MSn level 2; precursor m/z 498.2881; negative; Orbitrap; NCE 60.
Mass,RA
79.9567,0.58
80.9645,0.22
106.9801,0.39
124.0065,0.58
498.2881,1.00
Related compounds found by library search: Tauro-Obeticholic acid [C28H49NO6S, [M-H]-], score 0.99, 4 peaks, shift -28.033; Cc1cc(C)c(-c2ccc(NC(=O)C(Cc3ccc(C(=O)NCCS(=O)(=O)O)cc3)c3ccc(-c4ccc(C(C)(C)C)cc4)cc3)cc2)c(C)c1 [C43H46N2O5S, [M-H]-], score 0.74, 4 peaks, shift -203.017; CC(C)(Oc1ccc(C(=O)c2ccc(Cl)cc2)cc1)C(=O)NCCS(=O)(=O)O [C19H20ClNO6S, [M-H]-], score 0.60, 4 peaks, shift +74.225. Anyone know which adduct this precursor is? [M-H]-. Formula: C26H45NO6S. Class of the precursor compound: Bile acids, alcohols and derivatives. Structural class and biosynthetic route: Terpenoids > Steroids. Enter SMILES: CC(CCC(=O)NCCS(=O)(=O)O)C1CCC2C3C(O)CC4CC(O)CCC4(C)C3CCC12C.
